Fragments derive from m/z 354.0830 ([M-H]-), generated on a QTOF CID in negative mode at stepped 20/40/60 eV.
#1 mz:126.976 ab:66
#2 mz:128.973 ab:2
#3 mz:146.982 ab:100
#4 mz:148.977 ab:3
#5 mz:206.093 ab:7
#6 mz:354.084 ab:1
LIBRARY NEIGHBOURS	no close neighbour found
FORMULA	C16H16ClF2N3O2
PRECURSOR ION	C16H15ClF2N3O2-
FRAGMENTS	206.093 C10H12N3O2-; 146.982 C6H2ClF2-; 126.976 C6HClF-
SMILES	N(C(=O)c1cc(F)c(Cl)cc1F)C1CCC(Cc2nnc(C)o2)C1
